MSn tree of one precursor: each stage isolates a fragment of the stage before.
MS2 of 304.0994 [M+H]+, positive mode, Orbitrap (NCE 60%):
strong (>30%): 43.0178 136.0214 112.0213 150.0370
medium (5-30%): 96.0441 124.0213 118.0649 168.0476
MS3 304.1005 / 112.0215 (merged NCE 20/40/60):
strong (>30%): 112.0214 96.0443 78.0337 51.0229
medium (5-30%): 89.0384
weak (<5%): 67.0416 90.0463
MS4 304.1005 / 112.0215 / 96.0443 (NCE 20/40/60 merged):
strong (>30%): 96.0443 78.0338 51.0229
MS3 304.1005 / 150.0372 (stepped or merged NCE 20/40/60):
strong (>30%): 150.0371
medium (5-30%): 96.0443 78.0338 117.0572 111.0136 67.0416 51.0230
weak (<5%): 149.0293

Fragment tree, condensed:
C16H18NO3S+, minus C11H12O3 gives C5H6NS+
C16H18NO3S+, minus C8H10O3 gives C8H8NS+
Which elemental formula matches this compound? C16H17NO3S. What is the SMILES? CC(=O)c1ccc(OCC(O)CSc2ccccn2)cc1.
